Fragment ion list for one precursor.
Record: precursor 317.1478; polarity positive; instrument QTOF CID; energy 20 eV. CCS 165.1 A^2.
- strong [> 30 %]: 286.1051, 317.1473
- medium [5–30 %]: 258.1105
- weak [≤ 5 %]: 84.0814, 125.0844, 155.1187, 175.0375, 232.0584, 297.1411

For [M+H]+ the neutral molecule weighs 317.1478 - 1.0073 = 316.1405.
Candidate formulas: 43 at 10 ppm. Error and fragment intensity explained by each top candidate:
C10H17FN8O3 -0.8 ppm, 98%
C15H19F3N2O2 +2.1 ppm, 100%
C11H21N6O3P -2.4 ppm, 99%
C13H16N8O2 +2.9 ppm, 99%
Anyone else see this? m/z 297.1411 fits C15H19F2N2O2+ from C15H19F3N2O2 but nothing from C13H16N8O2.
Taking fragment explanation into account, C15H19F3N2O2 ranks highest (+2.1 ppm; RDBE 6).
Explained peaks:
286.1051 C14H15F3NO2+, loss of methylamine (CH5N)
258.1105 C13H15F3NO+, loss of C2H5NO
155.1187 C8H15N2O+, loss of C7H5F3O
84.0814 C5H10N+, loss of C10H10F3NO2; tetrahydropyridinium (piperidine type)
Cleavage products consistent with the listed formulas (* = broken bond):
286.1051 *C1CCCN(C(=O)COc2ccc(C(F)(F)F)cc2)C1
155.1187 *CC(=O)N1CCCC(NC)C1
The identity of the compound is C(=O)(COc1ccc(C(F)(F)F)cc1)N1CCCC(NC)C1, formula C15H19F3N2O2.
